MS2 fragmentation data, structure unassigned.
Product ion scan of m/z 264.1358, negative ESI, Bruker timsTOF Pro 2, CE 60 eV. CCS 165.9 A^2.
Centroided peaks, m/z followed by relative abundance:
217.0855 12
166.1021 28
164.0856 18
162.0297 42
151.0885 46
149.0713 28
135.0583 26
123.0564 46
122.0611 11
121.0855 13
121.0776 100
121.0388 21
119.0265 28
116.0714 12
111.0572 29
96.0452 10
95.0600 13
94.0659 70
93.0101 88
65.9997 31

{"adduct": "[M-H]-", "precursor_ion": "C13H18N3O3-", "fragments": "162.0297 C7H4N3O2-; 151.0885 C8H11N2O-; 123.0564 C6H7N2O-; 121.0776 C7H9N2-; 111.0572 C5H7N2O-; 94.0659 C6H8N-; 93.0101 C4HN2O-; 65.9997 C3NO-", "formula": "C13H19N3O3", "smiles": "CCN(C(=O)c1cnn(CC2CC2)c1)C(C)C(=O)O"}
